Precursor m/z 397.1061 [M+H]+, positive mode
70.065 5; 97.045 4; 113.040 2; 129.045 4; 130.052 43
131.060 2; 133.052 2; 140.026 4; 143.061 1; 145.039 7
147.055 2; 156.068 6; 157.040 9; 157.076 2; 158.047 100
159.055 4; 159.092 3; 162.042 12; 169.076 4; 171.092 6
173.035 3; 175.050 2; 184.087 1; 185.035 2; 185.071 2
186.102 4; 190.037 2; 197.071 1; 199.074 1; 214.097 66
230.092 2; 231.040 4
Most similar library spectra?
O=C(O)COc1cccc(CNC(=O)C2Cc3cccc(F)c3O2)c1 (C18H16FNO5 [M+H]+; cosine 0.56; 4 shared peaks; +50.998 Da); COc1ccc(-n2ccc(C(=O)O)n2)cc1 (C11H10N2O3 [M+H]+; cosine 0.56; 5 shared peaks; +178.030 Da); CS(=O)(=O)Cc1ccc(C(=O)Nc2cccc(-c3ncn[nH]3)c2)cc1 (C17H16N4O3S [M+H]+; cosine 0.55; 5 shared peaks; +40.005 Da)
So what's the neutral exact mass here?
396.0989
What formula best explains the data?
C20H17ClN4O3
Assigned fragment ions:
214.097 C12H12N3O+; 186.102 C11H12N3+; 157.040 C9H5N2O+; 145.039 C8H5N2O+; 130.052 C8H6N2+
Functional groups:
amide; benzene ring; aryl chloride
Write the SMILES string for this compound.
c1cc(NC(=O)Cn2c(=O)cnc3cc(C(=O)NC4CC4)ccc32)ccc1Cl
Instrument:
Orbitrap ID-X
Which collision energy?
60% (normalized)
